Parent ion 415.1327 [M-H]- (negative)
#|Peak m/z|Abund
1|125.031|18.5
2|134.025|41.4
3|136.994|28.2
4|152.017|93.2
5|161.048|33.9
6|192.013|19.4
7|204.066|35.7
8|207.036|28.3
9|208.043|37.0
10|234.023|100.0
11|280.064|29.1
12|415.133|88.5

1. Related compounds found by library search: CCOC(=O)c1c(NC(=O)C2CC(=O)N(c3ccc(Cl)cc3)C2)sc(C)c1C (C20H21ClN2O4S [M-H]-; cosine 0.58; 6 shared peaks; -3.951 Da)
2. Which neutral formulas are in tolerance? C23H21N4O2P (-0.6 ppm), C14H27ClF2N6S2 (+1.1 ppm), C21H24N2O5S (-1.5 ppm), C22H25FN2OS2 (+1.8 ppm), C27H19F3O (+2.8 ppm); 98 CHNOPSFCl formulas within 5 ppm
3. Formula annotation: C21H24N2O5S
4. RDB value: 11
5. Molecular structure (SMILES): CCOC(=O)c1cc(CC)sc1NC(=O)C1CC(=O)N(c2ccc(OC)cc2)C1
6. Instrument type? Orbitrap ID-X, MSn scans merged into one pseudo-MS2
7. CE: stepped or merged NCE 20/40/45/60
